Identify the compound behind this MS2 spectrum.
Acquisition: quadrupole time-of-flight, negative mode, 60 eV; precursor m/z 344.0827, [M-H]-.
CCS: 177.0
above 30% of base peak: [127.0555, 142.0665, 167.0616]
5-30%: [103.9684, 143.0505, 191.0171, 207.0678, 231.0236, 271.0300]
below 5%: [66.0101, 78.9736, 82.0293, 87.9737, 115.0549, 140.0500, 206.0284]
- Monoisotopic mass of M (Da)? 345.0896
- What's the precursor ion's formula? C15H14N5O3S-
- Fragmentation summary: 271.0300 C12H7N4O2S-; 191.0171 C10H7O2S-; 127.0555 C10H7-
- Can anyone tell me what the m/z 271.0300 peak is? C12H7N4O2S-
- Fragment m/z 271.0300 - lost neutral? C3H7NO
- Which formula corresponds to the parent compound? C15H15N5O3S
- Please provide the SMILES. CNC(=O)Cn1cnc(NS(=O)(=O)c2cccc3ccccc23)n1
- Any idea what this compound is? N-methyl-2-[3-(naphthalene-1-sulfonamido)-1H-1,2,4-triazol-1-yl]acetamide
